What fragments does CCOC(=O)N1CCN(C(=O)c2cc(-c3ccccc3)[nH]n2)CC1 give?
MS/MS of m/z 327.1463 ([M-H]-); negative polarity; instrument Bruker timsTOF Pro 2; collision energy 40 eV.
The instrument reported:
	66.0356 → 13 = C4H4N-
	143.0614 → 100 = C9H7N2-
	168.0558 → 3 = C10H6N3-
	169.0752 → 8
	212.0824 → 39 = C12H10N3O-
	255.1242 → 25 = C14H15N4O-
Collision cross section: 188.5
